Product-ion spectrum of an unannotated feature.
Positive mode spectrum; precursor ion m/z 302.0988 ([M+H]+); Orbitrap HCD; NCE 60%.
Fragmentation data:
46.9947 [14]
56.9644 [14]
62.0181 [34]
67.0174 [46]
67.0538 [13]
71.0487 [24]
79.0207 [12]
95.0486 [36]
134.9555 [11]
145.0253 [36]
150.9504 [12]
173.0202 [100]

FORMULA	C14H14F3NO3
SMILES	O=C(O)CC1(NC(=O)c2cccc(C(F)(F)F)c2)CCC1
